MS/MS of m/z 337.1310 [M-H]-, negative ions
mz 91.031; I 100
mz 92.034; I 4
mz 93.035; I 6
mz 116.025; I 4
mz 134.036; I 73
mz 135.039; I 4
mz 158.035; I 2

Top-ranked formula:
C18H18N4O3
Give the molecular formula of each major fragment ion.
134.036 C6H4N3O-, 93.035 C6H5O-, 91.031 C5H3N2-
Q: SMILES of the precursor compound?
N#Cc1c[nH]c(C(=O)NC2CC(=O)N(CCOc3ccccc3)C2)c1
So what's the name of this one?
4-cyano-N-[5-oxo-1-(2-phenoxyethyl)pyrrolidin-3-yl]-1H-pyrrole-2-carboxamide
Which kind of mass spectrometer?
Bruker timsTOF Pro 2
Collision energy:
40 eV
Collision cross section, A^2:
184.8
